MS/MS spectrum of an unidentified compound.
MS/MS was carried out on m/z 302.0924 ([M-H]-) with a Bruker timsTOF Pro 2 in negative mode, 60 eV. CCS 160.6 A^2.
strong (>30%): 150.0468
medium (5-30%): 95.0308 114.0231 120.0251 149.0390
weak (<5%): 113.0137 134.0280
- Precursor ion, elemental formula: C13H12F4N3O-
- Empirical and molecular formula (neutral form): C13H13F4N3O
- RDB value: 7
- Moieties: amide; benzene ring; pyrazole; trifluoromethyl; aryl fluoride
- What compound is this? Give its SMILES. CC(C)(CC(=O)Nc1n[nH]c2cc(F)ccc12)C(F)(F)F
